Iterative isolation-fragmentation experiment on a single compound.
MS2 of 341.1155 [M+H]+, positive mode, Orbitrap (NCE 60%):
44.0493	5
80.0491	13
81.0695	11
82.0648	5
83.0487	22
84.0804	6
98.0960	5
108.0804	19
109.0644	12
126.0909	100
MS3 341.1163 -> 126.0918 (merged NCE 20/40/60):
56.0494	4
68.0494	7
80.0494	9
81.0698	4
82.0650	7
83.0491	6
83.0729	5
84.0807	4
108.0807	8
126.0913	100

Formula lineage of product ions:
C15H21N2O5S+ -(C8H9NO4S)-> C7H12NO+
Top-ranked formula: C15H20N2O5S. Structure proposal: CS(=O)(=O)c1ccc(NC(=O)N2CCCC(CC(=O)O)C2)cc1.
